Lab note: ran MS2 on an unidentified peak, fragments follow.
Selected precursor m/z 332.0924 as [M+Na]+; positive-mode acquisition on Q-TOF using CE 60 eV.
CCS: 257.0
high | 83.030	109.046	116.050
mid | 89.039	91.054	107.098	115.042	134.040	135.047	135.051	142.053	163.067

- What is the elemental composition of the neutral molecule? C16H12FN5O
- Compound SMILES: Cc1ccc(F)c(-n2nnnc2COc2ccccc2C#N)c1
- What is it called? 2-{[1-(2-fluoro-5-methylphenyl)-1H-1,2,3,4-tetrazol-5-yl]methoxy}benzonitrile
